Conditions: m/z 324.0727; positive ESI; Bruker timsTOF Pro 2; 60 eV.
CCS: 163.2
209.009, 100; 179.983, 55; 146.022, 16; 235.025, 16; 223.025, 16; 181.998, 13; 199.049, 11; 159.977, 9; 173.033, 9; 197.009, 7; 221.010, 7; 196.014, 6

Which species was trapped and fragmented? [M+H]+
Neutral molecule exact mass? 323.0648
Candidate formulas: C12H13ClF3N3O2 (+1.8 ppm), C9H19F2NO5S2 (-5.7 ppm), C14H12F2N3O2P (+5.9 ppm), C7H13F4N5O3S (-6.5 ppm), C11H19ClN3O2PS (+9.3 ppm); 72 CHNOPSFCl formulas within 10 ppm
Best-fit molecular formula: C12H13ClF3N3O2
Give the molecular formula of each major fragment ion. 209.009 C7H5ClF3N2+; 179.983 C6H2ClF3N+; 146.022 C6H3F3N+
Anyone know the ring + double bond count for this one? 6
Deduced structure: NC(=O)C1(O)CCCN(c2ncc(C(F)(F)F)cc2Cl)C1
